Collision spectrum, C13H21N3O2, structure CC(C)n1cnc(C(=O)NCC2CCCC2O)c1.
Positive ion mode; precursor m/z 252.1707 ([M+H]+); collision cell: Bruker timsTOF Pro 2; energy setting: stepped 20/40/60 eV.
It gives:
67.029; 3 C3H3N2+
68.013; 5 C3H2NO+
81.070; 4 C6H9+
95.024; 100 C4H3N2O+
137.071; 97 C7H9N2O+
154.098; 24 C7H12N3O+
155.082; 3
166.098; 15 C8H12N3O+
234.161; 20 C13H20N3O+
252.171; 16 C13H22N3O2+
